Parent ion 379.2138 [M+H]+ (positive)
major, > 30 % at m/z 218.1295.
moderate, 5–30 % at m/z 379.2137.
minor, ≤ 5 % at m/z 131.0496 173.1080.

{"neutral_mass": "378.2056", "formula": "C22H26N4O2", "fragments": "218.1295 C12H16N3O+, 131.0496 C9H7O+", "groups": "urea; benzene ring; pyridine; piperidine; furan", "smiles": "Cc1ccc(N2CCC(NC(=O)N(C)Cc3cc4ccccc4o3)CC2)nc1", "instrument": "Bruker timsTOF Pro 2", "collision_energy": "20 eV", "ccs": "190.2"}
